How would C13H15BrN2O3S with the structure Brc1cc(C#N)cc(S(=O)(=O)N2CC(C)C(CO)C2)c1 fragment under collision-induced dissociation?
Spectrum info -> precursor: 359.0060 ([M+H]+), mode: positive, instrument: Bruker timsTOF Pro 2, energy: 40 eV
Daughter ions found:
243.906:14[C7H3BrNO2S+] 209.948:56 207.952:41 179.944:100[C7H3BrN+] 100.018:10[C7H2N+] 96.081:29[C6H10N+] 94.065:8[C6H8N+] 82.066:41[C5H8N+] 81.071:12[C6H9+] 81.057:13[C5H7N+] 80.050:7[C5H6N+] 79.054:3[C6H7+] 77.038:5[C6H5+] 68.048:3[C4H6N+]
